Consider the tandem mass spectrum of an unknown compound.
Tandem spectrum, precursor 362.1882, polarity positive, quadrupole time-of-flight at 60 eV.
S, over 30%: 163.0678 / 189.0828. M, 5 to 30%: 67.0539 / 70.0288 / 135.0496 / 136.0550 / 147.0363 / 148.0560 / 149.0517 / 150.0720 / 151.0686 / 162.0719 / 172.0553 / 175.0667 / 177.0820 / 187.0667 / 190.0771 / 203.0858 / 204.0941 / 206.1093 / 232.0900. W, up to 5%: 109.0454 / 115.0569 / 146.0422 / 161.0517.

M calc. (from [M+H]+): 362.1882 - 1.0073 = 361.1809 Da
How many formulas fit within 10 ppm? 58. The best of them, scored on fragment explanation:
C19H24FN3O3 +2.1 ppm, 98%
C19H27N3O2S -4.1 ppm, 91%
C17H21F2N7 -4.8 ppm, 94%
Peak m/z 232.0900 is consistent with C12H11FN3O+, a subformula of C19H24FN3O3 but not of C17H21F2N7.
The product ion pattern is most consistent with C19H24FN3O3 (mass error +2.1 ppm, RDBE 9).
Explained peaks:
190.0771 C10H9FN3+, loss of C9H16O3
189.0828 C11H10FN2+, loss of C8H15NO3
175.0667 C10H8FN2+, loss of C9H17NO3
163.0678 C9H8FN2+, loss of C10H17NO3
162.0719 C10H9FN+, loss of C9H16N2O3
149.0517 C8H6FN2+, loss of C11H19NO3
147.0363 C8H4FN2+, loss of C11H21NO3
For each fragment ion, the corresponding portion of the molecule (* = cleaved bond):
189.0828 *CCN(CC*)c1cccc(F)c1C#N
Spectrum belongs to 2-fluoro-6-{4-[3-(oxan-4-yloxy)propanoyl]piperazin-1-yl}benzonitrile (C19H24FN3O3); structure given as N#Cc1c(F)cccc1N1CCN(C(=O)CCOC2CCOCC2)CC1.
